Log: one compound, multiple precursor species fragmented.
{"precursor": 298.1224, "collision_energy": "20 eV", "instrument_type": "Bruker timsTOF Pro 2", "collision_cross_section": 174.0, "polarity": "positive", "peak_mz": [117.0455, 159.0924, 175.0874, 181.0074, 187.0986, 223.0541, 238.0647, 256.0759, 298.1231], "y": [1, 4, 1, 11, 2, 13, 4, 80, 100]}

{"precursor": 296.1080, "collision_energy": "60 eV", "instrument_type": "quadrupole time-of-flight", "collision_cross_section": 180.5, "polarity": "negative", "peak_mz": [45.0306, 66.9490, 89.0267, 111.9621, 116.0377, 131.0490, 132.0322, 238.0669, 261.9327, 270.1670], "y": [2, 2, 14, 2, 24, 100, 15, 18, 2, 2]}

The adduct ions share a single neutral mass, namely 297.1151 from 298.1224 as [M+H]+; 297.1153 from 296.1080 as [M-H]-.
What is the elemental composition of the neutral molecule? C13H19N3O3S. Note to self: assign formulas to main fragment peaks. from the [M-H]- precursor, 238.0669 C10H12N3O2S-, 116.0377 C7H4N2-. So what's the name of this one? N-[(2R)-2-hydroxypropyl]-1-(propan-2-yl)-1H-indazole-5-sulfonamide. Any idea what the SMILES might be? CC(O)CNS(=O)(=O)c1ccc2c(cnn2C(C)C)c1.
